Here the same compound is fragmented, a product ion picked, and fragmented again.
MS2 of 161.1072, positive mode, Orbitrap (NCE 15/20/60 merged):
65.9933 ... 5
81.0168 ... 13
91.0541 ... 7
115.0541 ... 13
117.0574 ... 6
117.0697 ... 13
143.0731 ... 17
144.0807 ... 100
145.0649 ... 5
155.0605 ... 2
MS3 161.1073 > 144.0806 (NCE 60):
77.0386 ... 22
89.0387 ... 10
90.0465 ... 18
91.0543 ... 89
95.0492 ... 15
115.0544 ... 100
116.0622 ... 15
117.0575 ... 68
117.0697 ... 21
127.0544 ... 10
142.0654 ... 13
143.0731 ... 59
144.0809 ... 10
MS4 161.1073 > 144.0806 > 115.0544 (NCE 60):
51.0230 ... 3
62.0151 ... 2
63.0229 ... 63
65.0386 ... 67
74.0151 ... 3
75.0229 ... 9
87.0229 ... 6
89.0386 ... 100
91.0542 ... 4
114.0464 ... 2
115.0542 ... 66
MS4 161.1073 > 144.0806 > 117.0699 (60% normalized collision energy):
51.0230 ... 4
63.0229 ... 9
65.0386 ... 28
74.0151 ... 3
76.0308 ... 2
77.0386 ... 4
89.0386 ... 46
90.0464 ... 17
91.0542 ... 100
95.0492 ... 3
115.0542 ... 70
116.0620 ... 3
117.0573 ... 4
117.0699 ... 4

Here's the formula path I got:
C10H13N2+ -(H3N)-> C10H10N+ -(CH3N)-> C9H7+
C10H13N2+ -(H3N)-> C10H10N+ -(CHN)-> C9H9+
1. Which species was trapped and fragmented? [M+H]+
2. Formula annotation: C10H12N2
3. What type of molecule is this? Tryptamines and derivatives
4. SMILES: c1cccc2c(CCN)c[nH]c12
5. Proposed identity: tryptamine
6. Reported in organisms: Catharanthus roseus, Tabernaemontana divaricata, Rauvolfia serpentina, among others
